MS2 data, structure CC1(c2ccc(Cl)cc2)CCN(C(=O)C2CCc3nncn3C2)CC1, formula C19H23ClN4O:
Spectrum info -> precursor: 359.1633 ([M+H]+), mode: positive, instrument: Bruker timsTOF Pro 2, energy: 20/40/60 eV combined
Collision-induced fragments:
strong (>30%): 222.105 [C13H17ClN+] 359.164 [C19H24ClN4O+]
medium (5-30%): 122.072 [C6H8N3+] 125.016 [C7H6Cl+] 151.032 [C9H8Cl+] 210.105 [C12H17ClN+]
weak (<5%): 115.055 [C9H7+] 116.062 [C9H8+] 150.067 [C7H8N3O+] 165.048 [C10H10Cl+] 194.075 [C11H13ClN+] 264.116 [C15H19ClNO+]
